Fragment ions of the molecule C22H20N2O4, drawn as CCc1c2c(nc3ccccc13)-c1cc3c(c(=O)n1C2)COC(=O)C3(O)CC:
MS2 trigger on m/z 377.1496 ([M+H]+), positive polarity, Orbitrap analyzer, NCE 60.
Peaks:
big peaks (over 30%): 57.0334; 195.0919; 196.0997; 209.1077; 233.1078; 247.1233; 248.1311; 249.1390; 277.1341; 333.1605. mid-size peaks (5 to 30%): 181.0764; 197.1075; 219.0923; 234.1165; 261.1028; 262.1106; 275.1185; 276.1263; 305.1656; 318.1367.
